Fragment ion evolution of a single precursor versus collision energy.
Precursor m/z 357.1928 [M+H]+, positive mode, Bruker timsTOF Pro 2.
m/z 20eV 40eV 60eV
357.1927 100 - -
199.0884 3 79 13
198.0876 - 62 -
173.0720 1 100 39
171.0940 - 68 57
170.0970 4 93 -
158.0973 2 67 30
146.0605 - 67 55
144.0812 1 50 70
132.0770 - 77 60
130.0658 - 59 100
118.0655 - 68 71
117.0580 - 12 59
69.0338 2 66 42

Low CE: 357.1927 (C19H25N4O3+) most intense. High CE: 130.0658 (C9H8N+) most intense.
{"fragments": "198.0876 C8H12N3O3+, 158.0973 C11H12N+, 144.0812 C10H10N+, 130.0658 C9H8N+, 117.0580 C8H7N+, 69.0338 C4H5O+", "formula": "C19H24N4O3", "smiles": "CCOC1COCC1n1cc(C(=O)N2c3ccccc3CC2(C)C)nn1", "name": "1-{1-[(3R,4S)-4-ethoxyoxolan-3-yl]-1H-1,2,3-triazole-4-carbonyl}-2,2-dimethyl-2,3-dihydro-1H-indole"}
